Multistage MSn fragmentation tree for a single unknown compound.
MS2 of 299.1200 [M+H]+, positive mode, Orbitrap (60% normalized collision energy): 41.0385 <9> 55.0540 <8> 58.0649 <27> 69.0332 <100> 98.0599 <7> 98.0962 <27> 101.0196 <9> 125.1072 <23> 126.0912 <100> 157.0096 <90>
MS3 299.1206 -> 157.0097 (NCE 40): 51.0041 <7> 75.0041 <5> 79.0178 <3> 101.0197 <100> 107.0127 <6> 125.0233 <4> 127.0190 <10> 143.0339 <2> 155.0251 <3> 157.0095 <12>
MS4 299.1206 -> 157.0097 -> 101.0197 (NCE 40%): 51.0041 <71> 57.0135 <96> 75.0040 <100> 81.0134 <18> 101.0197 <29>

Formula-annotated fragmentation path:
C14H17F2N2O3+ -(C7H14N2O)-> C7H3F2O2+ -(C2O2)-> C5H3F2+
Formula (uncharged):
C14H16F2N2O3
What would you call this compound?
2,6-difluoro-3-hydroxy-N-[1-(2-oxopyrrolidin-1-yl)propan-2-yl]benzamide
Proposed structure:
CC(CN1CCCC1=O)NC(=O)c1c(F)ccc(O)c1F
